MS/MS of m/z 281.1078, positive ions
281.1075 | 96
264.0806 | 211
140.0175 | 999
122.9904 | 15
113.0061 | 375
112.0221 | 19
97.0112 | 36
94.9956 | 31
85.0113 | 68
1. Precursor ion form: [M+H]+
2. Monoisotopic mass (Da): 280.0994
3. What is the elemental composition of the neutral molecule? C12H16N4O2S
4. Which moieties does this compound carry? amide, thiophene
5. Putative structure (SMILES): NC(=O)c1csc(CNc2nnc(C(C)(C)C)o2)c1
6. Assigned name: 5-{[(5-tert-butyl-1,3,4-oxadiazol-2-yl)amino]methyl}thiophene-3-carboxamide
7. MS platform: Bruker timsTOF Pro 2
8. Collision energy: 20/40/60 eV combined
9. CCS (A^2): 168.2
